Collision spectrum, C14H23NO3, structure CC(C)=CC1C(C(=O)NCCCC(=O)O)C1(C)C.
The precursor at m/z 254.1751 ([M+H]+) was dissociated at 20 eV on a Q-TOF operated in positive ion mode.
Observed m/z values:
mid-size peaks: 69.0699 81.0697 83.0854 86.0601 125.1324 130.0500
big peaks: 112.0395 123.1172 151.1121 254.1753
CCS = 158.7
